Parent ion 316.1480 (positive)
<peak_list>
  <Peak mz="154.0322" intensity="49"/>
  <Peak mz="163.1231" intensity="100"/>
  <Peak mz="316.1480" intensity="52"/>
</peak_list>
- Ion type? [M+H]+
- Formula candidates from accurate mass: C9H23ClFN7S (-0.3 ppm), C17H21N3OS (+0.6 ppm), C9H25N5O3S2 (+2.7 ppm), C12H16F3N7 (-3.8 ppm), C14H19F2N3O3 (+4.0 ppm); 16 CHNOPSFCl formulas within 5 ppm
- Empirical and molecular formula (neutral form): C17H21N3OS
- formula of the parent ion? C17H22N3OS+
- What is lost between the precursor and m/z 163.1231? C7H7NOS
- Functional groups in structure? amide, pyridine, piperidine, thiazole
- Structure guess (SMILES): CCc1nc(CC(=O)N2CCC(c3ccccn3)CC2)cs1
- Which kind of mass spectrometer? Orbitrap ID-X
- Collision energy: 20% (normalized)
